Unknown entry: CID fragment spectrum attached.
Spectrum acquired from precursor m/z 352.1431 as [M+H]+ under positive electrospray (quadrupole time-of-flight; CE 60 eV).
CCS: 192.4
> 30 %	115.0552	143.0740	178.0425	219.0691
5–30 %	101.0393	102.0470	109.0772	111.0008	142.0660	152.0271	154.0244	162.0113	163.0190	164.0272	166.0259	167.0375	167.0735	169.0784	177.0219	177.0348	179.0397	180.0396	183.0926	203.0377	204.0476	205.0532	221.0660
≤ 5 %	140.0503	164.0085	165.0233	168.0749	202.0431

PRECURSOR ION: C17H23ClN3O3+
FORMULA: C17H22ClN3O3
SMILES: COCC(O)CNC(=O)Cc1c(C)nn(-c2ccc(Cl)cc2)c1C
